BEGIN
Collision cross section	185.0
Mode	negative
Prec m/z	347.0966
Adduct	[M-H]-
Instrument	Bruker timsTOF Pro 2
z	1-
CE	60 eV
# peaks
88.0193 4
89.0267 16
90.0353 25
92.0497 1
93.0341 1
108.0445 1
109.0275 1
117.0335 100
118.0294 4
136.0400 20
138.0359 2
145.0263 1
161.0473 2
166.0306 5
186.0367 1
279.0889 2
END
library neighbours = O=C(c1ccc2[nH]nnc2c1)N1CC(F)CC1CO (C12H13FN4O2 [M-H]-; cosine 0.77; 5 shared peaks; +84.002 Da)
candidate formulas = C12H26Cl2N2O3S (-0.7 ppm), C16H14F2N4O3 (+1.4 ppm), C9H11F3N10O2 (+5.8 ppm), C13H24ClF2O4P (-8.6 ppm); 100 CHNOPSFCl formulas within 10 ppm
formula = C16H14F2N4O3
fragments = 166.0306 C8H5FNO2-, 117.0335 C8H5O-
rdbe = 11
smiles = COc1cc(CNC(=O)c2ccc3[nH]nnc3c2)ccc1OC(F)F
